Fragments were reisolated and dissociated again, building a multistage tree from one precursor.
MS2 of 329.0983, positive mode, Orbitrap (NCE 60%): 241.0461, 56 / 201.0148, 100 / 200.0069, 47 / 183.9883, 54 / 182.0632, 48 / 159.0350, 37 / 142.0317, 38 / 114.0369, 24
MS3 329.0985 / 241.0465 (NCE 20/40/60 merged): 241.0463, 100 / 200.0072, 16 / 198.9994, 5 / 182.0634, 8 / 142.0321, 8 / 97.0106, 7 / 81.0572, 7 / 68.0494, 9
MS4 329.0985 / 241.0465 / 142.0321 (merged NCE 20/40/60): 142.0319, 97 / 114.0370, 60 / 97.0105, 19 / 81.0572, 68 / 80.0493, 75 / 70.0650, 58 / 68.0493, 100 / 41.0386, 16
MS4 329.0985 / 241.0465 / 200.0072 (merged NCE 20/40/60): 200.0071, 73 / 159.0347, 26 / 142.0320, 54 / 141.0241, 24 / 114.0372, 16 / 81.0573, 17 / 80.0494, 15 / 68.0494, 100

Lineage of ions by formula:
C14H21N2O3S2+, minus C4H8O2 gives C10H13N2OS2+, minus C3H5 gives C7H8N2OS2+
{"adduct": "[M+H]+", "formula": "C14H20N2O3S2", "smiles": "CCC(Sc1nc2c(c(=O)n1CC)SC(C)C2)C(=O)OC"}
